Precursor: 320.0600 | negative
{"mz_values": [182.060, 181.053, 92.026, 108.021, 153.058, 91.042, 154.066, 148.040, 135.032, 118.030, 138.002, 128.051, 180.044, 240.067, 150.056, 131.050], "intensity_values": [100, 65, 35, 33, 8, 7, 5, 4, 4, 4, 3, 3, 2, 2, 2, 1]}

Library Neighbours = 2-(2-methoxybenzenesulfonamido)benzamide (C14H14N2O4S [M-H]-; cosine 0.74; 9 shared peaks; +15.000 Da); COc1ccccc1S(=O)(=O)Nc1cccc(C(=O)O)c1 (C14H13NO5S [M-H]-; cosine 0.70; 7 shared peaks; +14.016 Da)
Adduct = [M-H]-
Formula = C15H15NO5S
Precursor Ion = C15H14NO5S-
Fragments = 148.040 C8H6NO2-, 138.002 C6H4NOS-, 135.032 C7H5NO2-, 118.030 C7H4NO-, 92.026 C6H4O-, 91.042 C6H5N-
Class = Benzenoids / Benzene and substituted derivatives
Smiles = COC(=O)c1ccc(NS(=O)(=O)c2ccc(OC)cc2)cc1
Instrument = Bruker timsTOF Pro 2
Collision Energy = 60 eV
Ccs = 176.6
